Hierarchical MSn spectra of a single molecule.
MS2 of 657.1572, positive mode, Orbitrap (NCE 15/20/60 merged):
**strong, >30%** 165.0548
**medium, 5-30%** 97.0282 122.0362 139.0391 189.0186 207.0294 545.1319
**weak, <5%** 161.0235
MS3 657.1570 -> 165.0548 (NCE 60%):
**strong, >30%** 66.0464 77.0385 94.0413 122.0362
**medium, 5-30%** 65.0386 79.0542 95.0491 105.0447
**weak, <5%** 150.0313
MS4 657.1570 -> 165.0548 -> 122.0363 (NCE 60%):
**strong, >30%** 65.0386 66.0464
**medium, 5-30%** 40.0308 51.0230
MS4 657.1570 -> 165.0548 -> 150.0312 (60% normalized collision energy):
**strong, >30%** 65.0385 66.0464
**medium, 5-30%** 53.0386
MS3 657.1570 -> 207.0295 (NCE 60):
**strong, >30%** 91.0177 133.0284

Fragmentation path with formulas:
C30H29N2O15+ -(C21H20N2O12)-> C9H9O3+ -(C2H3O)-> C7H6O2+
C30H29N2O15+ -(C21H20N2O12)-> C9H9O3+ -(CH3)-> C8H6O3+
C30H29N2O15+ -(C20H22N2O10)-> C10H7O5+
{"adduct": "[M+H]+", "formula": "C30H28N2O15", "class": "Nucleosides, nucleotides, and analogues > Pyrimidine nucleosides", "smiles": "C=C(Oc1cc(C(=O)OCC2OC(n3ccc(=O)[nH]c3=O)C(OC(C)=O)C2OC(=O)c2c(C)cc(O)cc2OC)ccc1O)C(=O)O"}
